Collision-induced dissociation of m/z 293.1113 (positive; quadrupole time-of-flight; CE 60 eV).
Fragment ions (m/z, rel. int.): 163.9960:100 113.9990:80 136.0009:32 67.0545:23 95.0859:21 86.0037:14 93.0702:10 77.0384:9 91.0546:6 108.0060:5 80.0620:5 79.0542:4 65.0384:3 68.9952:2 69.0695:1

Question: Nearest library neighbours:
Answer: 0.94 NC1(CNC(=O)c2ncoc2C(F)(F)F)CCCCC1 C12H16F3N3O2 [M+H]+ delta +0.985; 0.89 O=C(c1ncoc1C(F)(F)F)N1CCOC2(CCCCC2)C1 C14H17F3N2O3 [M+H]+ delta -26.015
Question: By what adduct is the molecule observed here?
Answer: [M+H]+
Question: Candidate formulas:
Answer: C12H15F3N2O3 (+1.9 ppm), C9H16F4N2O4 (-2.0 ppm), C9H16N4O7 (+7.3 ppm), C7H18F2N4O4S (+8.0 ppm); 37 CHNOPSFCl formulas within 10 ppm
Question: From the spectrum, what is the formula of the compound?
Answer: C12H15F3N2O3
Question: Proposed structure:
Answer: C1(C)(C)CCC(CNC(=O)c2ncoc2C(F)(F)F)O1
